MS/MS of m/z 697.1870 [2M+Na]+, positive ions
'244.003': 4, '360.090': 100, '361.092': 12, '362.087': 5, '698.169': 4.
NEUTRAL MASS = 337.0993
FORMULA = C16H17ClFN3O2
RDBE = 9
INSTRUMENT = Bruker timsTOF Pro 2
COLLISION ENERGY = stepped 20/40/60 eV
CCS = 240.4
